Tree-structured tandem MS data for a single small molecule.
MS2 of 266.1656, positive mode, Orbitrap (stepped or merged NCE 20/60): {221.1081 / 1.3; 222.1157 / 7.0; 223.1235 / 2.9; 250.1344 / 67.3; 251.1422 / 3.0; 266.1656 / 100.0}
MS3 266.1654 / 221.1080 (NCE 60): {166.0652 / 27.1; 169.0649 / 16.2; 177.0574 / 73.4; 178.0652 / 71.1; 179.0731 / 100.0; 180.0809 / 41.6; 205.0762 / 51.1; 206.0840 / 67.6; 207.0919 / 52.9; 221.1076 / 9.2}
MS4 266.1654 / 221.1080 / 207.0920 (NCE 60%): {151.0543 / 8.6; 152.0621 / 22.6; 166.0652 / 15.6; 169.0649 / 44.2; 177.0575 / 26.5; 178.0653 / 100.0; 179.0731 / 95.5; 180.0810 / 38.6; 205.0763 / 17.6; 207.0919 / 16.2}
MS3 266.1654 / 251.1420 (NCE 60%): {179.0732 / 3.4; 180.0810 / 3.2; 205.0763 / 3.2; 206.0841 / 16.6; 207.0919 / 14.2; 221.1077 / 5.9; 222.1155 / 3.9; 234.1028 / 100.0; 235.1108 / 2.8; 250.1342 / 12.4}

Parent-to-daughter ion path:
C17H20N3+, minus C2H7N gives C15H13N2+, minus CH2 gives C14H11N2+
C17H20N3+, minus CH3 gives C16H17N3+
Adduct:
[M+H]+
Formula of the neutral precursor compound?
C17H19N3
Likely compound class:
Organoheterocyclic compounds > Quinolines and derivatives > Benzoquinolines
Annotated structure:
CN(C)c1ccc2cc3ccc(N(C)C)cc3nc2c1
What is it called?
Acridine orange
